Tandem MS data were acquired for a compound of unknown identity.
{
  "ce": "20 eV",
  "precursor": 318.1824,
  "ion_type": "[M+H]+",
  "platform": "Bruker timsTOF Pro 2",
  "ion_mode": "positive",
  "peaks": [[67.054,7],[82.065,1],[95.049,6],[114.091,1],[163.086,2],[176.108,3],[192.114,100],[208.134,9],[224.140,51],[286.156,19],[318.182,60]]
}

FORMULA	C17H23N3O3
SMILES	COC1(c2nc(C3CC3)no2)CCN(C(=O)C2CC=CC2)CC1
